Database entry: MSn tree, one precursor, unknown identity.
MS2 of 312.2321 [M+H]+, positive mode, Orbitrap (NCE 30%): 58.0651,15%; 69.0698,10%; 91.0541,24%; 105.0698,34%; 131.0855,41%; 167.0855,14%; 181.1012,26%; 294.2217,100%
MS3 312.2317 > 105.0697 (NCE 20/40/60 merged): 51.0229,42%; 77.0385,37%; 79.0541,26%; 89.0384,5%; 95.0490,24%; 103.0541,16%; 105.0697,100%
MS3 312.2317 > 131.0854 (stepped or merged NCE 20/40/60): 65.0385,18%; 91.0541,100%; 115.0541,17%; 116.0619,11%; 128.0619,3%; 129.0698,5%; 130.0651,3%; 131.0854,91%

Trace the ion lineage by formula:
C21H30NO+ -(C13H21NO)-> C8H9+
C21H30NO+ -(C11H19NO)-> C10H11+
Neutral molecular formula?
C21H29NO
Top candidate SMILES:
CN(C)CCCC(C)(O)C(Cc1ccccc1)c1ccccc1
So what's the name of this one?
6-(dimethylamino)-3-methyl-1,2-diphenyl-3-hexanol
